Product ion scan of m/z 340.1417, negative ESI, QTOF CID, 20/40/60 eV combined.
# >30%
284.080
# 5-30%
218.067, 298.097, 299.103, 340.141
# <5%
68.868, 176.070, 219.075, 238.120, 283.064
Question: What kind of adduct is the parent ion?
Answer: [M-H]-
Question: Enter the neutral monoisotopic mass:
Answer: 341.1488
Question: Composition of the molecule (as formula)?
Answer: C17H19N5O3
Question: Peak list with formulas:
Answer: 299.103 C14H13N5O3-; 284.080 C13H10N5O3-; 218.067 C9H8N5O2-
Question: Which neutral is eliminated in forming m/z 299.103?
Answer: C3H5
Question: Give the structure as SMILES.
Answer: C=CCn1c(NCc2ccc(OC)cc2)nc2c1c(=O)[nH]c(=O)n2C
